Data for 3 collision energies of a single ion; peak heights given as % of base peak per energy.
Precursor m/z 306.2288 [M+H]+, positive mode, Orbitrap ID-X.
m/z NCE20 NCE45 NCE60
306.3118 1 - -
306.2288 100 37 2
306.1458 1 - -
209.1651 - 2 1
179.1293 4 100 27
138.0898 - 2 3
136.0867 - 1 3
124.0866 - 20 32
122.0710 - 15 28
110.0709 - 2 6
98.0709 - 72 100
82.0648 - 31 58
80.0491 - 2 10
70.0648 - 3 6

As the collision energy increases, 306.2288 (C16H28N5O+) gives way to 98.0709 (C4H8N3+) as the dominant ion.
Peak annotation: 179.1293 C9H15N4+, 124.0866 C6H10N3+, 122.0710 C6H8N3+, 98.0709 C4H8N3+, 82.0648 C5H8N+
What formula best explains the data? C16H27N5O
Please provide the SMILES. Cn1ccnc1N1CCN(CC(=O)NC2CCCCC2)CC1
